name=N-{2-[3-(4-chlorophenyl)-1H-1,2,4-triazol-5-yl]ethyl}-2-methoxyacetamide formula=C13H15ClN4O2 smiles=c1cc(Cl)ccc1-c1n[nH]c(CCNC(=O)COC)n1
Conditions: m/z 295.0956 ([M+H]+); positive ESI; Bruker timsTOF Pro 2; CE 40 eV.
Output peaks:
strong (>30%): 206.0486 [C10H9ClN3+]
medium (5-30%): 138.0111 194.0486 [C9H9ClN3+] 235.0756 [C11H12ClN4+] 153.0221
Ion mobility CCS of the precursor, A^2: 168.9
